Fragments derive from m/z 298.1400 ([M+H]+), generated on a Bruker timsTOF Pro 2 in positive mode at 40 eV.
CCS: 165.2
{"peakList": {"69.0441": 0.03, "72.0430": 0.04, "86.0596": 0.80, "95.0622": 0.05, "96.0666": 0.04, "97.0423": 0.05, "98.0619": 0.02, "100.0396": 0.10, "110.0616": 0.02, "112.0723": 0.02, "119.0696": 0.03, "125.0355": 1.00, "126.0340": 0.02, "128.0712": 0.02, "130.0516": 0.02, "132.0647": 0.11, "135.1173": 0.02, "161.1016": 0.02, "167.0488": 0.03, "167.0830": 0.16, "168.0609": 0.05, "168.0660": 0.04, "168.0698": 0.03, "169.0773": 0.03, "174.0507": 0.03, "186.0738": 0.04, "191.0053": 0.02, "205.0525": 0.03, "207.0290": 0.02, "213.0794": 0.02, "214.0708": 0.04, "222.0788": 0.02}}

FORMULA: C13H19N3O5
SMILES: CC(C)c1noc(CCC(=O)N2CCOCC2C(=O)O)n1
